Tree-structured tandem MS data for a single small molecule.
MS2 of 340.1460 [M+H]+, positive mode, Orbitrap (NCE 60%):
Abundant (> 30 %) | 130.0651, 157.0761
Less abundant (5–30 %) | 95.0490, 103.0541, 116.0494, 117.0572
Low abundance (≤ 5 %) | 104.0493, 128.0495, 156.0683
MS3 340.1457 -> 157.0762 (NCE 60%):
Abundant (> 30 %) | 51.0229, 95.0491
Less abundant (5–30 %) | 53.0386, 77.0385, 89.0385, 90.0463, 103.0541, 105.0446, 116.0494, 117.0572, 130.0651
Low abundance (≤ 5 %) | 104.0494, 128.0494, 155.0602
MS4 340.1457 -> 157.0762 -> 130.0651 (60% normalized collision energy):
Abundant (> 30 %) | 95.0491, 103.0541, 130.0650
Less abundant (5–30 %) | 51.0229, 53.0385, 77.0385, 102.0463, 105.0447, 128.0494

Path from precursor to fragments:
C19H19FN3O2+ -(C9H10FNO2)-> C10H9N2+ -(CHN)-> C9H8N+
formula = C19H18FN3O2
smiles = COc1cccc(C(=O)N(C)Cc2ccn(-c3ccccc3)n2)c1F
